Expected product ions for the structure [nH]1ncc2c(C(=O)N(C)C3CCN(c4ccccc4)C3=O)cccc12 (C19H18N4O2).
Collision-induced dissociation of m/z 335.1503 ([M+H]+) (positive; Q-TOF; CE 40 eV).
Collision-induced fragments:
    90.034; 7%
    117.045; 41%
    145.040; 100%
Collision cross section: 181.8
